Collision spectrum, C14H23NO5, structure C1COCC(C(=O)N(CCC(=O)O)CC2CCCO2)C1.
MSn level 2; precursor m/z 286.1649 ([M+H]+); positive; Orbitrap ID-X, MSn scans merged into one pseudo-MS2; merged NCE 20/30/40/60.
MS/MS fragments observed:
	[43.018, 12%] = C2H3O+
	[57.070, 16%] = C4H9+
	[67.054, 25%] = C5H7+
	[70.065, 28%] = C4H8N+
	[85.065, 23%] = C5H9O+
	[96.081, 5%] = C6H10N+
	[113.060, 6%] = C6H9O2+
	[114.091, 53%] = C6H12NO+
	[156.102, 5%] = C8H14NO2+
	[174.112, 100%] = C8H16NO3+
	[268.154, 5%] = C14H22NO4+
	[286.165, 68%] = C14H24NO5+
